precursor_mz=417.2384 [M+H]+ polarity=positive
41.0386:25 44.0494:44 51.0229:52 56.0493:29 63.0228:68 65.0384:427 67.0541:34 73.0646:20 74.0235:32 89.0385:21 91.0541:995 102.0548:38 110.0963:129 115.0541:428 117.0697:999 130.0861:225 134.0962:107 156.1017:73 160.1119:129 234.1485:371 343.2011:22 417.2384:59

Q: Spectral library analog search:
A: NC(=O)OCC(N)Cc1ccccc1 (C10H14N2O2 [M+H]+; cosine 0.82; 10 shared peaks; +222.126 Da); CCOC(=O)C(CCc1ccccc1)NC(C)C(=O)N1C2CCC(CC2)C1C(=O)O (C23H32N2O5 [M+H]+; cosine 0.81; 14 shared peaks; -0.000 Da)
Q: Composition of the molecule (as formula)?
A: C23H32N2O5
Q: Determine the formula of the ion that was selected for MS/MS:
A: C23H33N2O5+
Q: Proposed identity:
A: Ramipril (Altace)
Q: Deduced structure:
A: CCOC(=O)C(CCc1ccccc1)NC(C)C(=O)N1C(C(=O)O)CC2CCCC21
Q: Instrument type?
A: Orbitrap ID-X, MSn scans merged into one pseudo-MS2
Q: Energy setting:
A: NCE 20/30/40/60 merged
